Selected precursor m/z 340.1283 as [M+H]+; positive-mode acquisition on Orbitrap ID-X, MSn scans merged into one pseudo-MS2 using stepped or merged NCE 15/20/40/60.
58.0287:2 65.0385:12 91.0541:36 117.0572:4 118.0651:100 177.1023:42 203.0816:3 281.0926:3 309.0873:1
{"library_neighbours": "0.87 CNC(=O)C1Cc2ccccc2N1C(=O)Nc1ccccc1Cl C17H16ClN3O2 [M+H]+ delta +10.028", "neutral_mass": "339.1219", "candidate_formulas": "C13H17F4N3O3 (+1.2 ppm), C13H26ClN3OS2 (+1.3 ppm), C18H17N3O4 (-2.6 ppm), C8H21ClF3N7S (-2.8 ppm), C17H20F2NO2P (+3.1 ppm); 32 CHNOPSFCl formulas within 5 ppm", "formula": "C18H17N3O4", "smiles": "O=C(NC)C1Cc2ccccc2N1C(=O)Nc1ccc2c(c1)OCO2"}
